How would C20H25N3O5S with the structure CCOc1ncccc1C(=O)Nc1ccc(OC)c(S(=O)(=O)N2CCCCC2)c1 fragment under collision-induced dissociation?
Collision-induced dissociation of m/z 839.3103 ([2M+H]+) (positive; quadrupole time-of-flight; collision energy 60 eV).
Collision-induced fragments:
84.0813 9
122.0242 100
150.0558 90
243.0772 14
271.1116 77
CCS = 278.2
